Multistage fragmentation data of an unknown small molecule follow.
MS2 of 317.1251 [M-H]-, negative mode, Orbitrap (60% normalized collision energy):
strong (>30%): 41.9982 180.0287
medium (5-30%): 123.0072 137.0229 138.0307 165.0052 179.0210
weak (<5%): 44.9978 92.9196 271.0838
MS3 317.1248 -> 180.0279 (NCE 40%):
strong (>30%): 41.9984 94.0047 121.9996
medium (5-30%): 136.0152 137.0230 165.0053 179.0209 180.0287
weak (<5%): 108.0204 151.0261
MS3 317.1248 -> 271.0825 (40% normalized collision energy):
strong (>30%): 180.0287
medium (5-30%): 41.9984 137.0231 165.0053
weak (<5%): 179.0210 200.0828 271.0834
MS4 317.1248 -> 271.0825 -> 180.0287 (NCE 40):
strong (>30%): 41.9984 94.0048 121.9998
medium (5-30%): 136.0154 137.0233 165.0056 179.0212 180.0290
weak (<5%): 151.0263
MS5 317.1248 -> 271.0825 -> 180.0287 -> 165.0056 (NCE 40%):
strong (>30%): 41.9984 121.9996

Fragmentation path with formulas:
C15H17N4O4- -(C9H13O)-> C6H4N4O3-
C15H17N4O4- -(C2H6O)-> C13H11N4O3- -(C7H7)-> C6H4N4O3- -(CH3)-> C5HN4O3-
formula: C15H18N4O4
smiles: c1(N(C)C(=O)OCC)c(N)n(Cc2ccccc2)c(=O)[nH]c1=O
